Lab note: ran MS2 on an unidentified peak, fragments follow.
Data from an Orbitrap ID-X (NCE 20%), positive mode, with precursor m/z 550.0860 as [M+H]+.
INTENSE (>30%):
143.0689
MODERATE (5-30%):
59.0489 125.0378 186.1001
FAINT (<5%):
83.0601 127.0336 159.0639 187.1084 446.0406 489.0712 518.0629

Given [M+H]+, one obtains M = 550.0860 - 1.0073 = 549.0787 Da.
The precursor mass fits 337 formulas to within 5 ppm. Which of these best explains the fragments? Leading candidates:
C19H25Cl2N7O4S2 +0.1 ppm, 99%
C25H17ClFN7O3S +0.2 ppm, 99%
C21H22ClF2N3O8S +0.6 ppm, 99%
C21H22ClF2N3O8S and C19H25Cl2N7O4S2 tie on the fragments. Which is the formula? C21H22ClF2N3O8S (+0.6 ppm, RDBE 11).
Peak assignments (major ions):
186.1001 C8H14N2O3+, loss of C13H9ClF2NO5S
143.0689 C5H9N3O2+, loss of C16H14ClF2O6S
59.0489 C3H7O+, loss of C18H16ClF2N3O7S
It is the C21H22ClF2N3O8S compound drawn as COCCOC(=O)N1CCN(S(=O)(=O)c2cc(F)c(Oc3ccc(Cl)cc3)c(F)c2)C(C(=O)NO)C1.
